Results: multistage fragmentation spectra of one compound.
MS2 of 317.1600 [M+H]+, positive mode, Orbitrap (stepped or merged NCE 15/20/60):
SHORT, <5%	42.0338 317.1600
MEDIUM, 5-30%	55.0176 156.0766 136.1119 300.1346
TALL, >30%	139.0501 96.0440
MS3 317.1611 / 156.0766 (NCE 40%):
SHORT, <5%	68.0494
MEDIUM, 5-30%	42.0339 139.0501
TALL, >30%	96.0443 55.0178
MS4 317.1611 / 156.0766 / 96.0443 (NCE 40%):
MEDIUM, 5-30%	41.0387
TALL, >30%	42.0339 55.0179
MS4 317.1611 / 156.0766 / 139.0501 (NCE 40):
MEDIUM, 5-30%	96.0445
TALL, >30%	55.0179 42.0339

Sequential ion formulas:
C16H21N4O3+, minus C10H11NO gives C6H10N3O2+, minus CH4N2O gives C5H6NO+
C16H21N4O3+, minus C10H11NO gives C6H10N3O2+, minus H3N gives C6H7N2O2+
formula	C16H20N4O3
smiles	CCc1ccc(NC(=O)NCc2cn(C)c(=O)[nH]c2=O)cc1C
